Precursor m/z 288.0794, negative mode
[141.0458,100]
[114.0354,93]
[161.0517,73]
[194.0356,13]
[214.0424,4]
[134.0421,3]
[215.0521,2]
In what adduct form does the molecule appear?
[M-H]-
Predicted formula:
C14H12FN3O3
Connectivity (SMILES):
O=C(NC1(C(=O)O)CC1)c1ccc(-n2cccn2)c(F)c1
Instrument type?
Bruker timsTOF Pro 2
Which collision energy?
40 eV
CCS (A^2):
169.8
